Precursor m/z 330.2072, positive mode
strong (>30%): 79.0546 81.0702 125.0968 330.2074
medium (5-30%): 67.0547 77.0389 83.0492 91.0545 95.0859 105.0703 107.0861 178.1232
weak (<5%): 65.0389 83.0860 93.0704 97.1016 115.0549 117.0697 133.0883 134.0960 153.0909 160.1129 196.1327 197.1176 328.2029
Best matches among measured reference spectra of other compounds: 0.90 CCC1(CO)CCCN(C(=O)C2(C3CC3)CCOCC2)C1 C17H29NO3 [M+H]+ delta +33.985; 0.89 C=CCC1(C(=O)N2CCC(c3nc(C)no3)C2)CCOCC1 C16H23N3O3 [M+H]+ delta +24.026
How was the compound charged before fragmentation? [M+H]+
Molecule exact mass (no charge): 329.1991
Which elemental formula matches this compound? C20H27NO3
Molecular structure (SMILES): C=CCC1(C(=O)N2CCOC(C)(c3ccccc3)C2)CCOCC1
Q: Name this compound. 2-methyl-2-phenyl-4-[4-(prop-2-en-1-yl)oxane-4-carbonyl]morpholine
Instrument: Bruker timsTOF Pro 2
Energy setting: stepped 20/40/60 eV
CCS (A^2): 172.2
